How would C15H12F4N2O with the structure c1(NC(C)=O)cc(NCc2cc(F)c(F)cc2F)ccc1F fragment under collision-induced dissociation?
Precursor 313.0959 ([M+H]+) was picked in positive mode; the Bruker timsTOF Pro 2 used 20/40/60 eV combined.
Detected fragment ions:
{"peaks": [[125.0205, 7.6], [126.0596, 30.6], [145.0269, 100.0], [168.0701, 15.1, "C8H9FN2O+"], [271.0863, 8.7, "C13H11F4N2+"], [313.0969, 6.5, "C15H13F4N2O+"]]}
CCS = 166.1
